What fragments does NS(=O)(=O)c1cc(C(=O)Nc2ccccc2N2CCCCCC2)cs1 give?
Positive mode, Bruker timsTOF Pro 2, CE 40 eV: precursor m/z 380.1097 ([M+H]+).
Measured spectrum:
m/e  norm. int. (%)
119.061  2
145.077  2
147.092  2
158.085  8
185.108  3
186.116  3
187.124  5
189.139  14
189.963  100
362.100  6
380.111  6
